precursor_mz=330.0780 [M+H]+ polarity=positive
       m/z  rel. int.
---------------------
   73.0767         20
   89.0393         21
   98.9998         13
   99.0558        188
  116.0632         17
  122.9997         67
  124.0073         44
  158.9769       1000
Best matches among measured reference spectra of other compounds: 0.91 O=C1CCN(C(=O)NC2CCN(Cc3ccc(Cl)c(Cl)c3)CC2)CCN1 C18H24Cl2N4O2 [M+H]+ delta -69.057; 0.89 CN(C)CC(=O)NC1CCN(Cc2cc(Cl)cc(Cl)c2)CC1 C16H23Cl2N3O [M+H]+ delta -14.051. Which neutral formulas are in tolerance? C18H16FNS2 (-0.3 ppm), C8H14F2N5O5P (+2.0 ppm), C14H17Cl2N3O2 (+2.9 ppm); 77 CHNOPSFCl formulas within 10 ppm. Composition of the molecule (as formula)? C14H17Cl2N3O2. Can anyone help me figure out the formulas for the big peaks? 158.9769 C7H5Cl2+, 124.0073 C7H5Cl+, 122.9997 C7H4Cl+, 99.0558 C4H7N2O+. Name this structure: N-[1-(2,4-dichlorophenyl)propan-2-yl]-3-oxopiperazine-1-carboxamide. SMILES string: CC(Cc1ccc(Cl)cc1Cl)NC(=O)N1CCNC(=O)C1. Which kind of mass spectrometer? Bruker timsTOF Pro 2. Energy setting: 60 eV. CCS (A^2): 171.2.
